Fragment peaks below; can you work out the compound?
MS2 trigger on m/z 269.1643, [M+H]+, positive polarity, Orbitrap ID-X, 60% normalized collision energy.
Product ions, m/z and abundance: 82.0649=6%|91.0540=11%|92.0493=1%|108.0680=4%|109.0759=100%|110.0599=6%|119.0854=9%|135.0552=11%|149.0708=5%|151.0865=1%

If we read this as [M+H]+, the neutral should be 269.1643 - 1.0073 = 268.1570 Da.
A 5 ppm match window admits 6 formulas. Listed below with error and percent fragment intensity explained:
C7H18F2N8O -0.5 ppm, 17%
C17H20N2O -2.0 ppm, 100%
C12H20F4N2 +2.8 ppm, 4%
C10H17FN8 +3.7 ppm, 85%
The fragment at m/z 135.0552 argues against C10H17FN8, since only C17H20N2O gives a fit, namely C7H7N2O+.
Most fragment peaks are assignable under C17H20N2O, so it is kept (-2.0 ppm, RDBE 9).
Explained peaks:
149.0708 C8H9N2O+, loss of C9H12
135.0552 C7H7N2O+, loss of C10H14
119.0854 C9H11+, loss of C8H10N2O
109.0759 C6H9N2+, loss of C11H12O
108.0680 C6H8N2+, loss of C11H13O
82.0649 C5H8N+, loss of C12H13NO
Formula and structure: C17H20N2O; Cc1ccncc1NC(=O)CC(C)(C)c1ccccc1
